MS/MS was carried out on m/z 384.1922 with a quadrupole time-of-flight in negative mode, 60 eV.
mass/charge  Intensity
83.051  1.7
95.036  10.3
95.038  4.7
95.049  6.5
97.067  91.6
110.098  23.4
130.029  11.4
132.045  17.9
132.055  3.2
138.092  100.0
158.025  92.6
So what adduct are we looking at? [M-H]-
Neutral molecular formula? C21H27N3O4
Suggested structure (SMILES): Cc1nc(CC(C)C)oc1C(=O)Nc1ccc(CC(=O)N2CCOCC2)cc1
